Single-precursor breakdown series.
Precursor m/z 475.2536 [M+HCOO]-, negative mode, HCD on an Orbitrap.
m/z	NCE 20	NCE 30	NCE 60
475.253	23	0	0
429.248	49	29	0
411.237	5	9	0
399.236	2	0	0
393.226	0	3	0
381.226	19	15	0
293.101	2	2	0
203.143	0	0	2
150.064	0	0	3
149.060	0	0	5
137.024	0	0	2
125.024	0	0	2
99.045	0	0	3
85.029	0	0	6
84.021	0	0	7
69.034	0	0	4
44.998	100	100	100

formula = C22H38O8
smiles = COC1OC(OC)C(O)(CCC2(C)C(C)CCC3(C)C2CC(O)C(O)C32CO2)C1O
